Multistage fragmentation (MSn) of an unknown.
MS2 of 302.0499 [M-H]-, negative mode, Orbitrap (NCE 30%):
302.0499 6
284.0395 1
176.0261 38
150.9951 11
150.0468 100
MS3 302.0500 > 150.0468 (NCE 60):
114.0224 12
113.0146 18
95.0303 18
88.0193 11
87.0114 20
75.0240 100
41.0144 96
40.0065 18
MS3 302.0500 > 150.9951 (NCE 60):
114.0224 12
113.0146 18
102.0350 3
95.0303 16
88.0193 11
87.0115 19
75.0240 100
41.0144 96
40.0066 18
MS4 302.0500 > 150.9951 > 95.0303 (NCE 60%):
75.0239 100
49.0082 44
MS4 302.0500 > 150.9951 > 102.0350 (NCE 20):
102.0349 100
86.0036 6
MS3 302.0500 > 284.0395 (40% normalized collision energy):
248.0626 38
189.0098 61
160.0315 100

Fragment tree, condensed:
C15H10ClFN3O- -(C8H5ClO)-> C7H5FN3-
C15H10ClFN3O- -(C7H6FN3)-> C8H4ClO-
C15H10ClFN3O- -(H2O)-> C15H8ClFN3-
{"formula": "C15H11ClFN3O", "smiles": "O=C(Cc1cccc(Cl)c1)Nc1n[nH]c2cccc(F)c12", "name": "EDJ-MED-c8e7a002-13"}
